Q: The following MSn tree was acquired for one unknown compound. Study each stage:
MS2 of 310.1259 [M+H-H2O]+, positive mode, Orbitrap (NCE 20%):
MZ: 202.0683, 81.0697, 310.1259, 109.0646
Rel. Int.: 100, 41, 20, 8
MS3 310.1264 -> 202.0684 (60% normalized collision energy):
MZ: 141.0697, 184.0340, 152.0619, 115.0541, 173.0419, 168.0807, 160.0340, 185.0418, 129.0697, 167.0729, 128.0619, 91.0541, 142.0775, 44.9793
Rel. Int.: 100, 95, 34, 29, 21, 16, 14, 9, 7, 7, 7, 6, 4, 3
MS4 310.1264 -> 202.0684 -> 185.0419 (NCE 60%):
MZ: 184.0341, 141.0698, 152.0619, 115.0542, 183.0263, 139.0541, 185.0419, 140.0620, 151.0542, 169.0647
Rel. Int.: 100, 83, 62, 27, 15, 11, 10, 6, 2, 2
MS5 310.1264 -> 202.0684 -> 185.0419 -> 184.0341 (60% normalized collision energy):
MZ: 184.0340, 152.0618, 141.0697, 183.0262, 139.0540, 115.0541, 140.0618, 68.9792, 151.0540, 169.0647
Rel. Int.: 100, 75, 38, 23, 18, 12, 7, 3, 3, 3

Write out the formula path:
C19H20NOS+ -(C7H8O)-> C12H12NS+ -(H3N)-> C12H9S+ -(H)-> C12H8S+
{"formula": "C19H21NO2S", "smiles": "O=C(NCC(O)c1ccc(-c2cccs2)cc1)C1CC=CCC1"}
